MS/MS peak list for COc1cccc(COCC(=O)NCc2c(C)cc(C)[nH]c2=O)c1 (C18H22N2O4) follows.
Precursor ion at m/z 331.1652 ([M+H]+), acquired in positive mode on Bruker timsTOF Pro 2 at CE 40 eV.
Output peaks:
strong (>30%): 121.0652 136.0762
medium (5-30%): 91.0545 108.0812 124.0763
weak (<5%): 77.0392 93.0575
CCS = 173.1
